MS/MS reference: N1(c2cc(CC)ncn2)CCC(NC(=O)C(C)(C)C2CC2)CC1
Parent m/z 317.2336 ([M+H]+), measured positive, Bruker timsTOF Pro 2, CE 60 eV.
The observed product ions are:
intermediate (5 to 30%): m/z 108.068 [C6H8N2+] 109.076 [C6H9N2+] 121.065 [C8H9O+] 124.087 [C6H10N3+] 148.088 [C8H10N3+] 150.103 [C8H12N3+] 162.103 [C9H12N3+] 190.134 [C11H16N3+] 205.145 [C11H17N4+] 233.140 [C12H17N4O+]
dominant (over 30%): m/z 136.087 [C7H10N3+]
